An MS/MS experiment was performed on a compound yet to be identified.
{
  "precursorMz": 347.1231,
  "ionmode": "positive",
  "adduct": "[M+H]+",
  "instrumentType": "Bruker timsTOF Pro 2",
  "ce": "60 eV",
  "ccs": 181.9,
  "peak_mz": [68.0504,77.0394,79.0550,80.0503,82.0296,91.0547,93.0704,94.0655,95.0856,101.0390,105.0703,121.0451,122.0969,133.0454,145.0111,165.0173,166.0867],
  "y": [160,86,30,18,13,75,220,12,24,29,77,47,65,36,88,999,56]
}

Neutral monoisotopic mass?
346.1151
Which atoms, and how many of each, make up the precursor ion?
C18H20FN2O2S+
Peak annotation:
165.0173 C9H6FS+, 145.0111 C9H5S+, 105.0703 C8H9+, 93.0704 C7H9+, 91.0547 C7H7+
Fragment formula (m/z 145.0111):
C9H5S+
Q: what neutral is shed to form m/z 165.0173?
C9H14N2O2
Write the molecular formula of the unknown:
C18H19FN2O2S
Number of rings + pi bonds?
10
Structural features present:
alcohol, urea, benzene ring, pyrrolidine, thiophene, aryl fluoride
Name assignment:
N-[(5-fluoro-1-benzothiophen-2-yl)methyl]-2-hydroxy-4-azatricyclo[4.2.1.0,3,7]nonane-4-carboxamide
Structure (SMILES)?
C1C2CC3CC2C(C3O)N1C(=O)NCc1cc2cc(F)ccc2s1
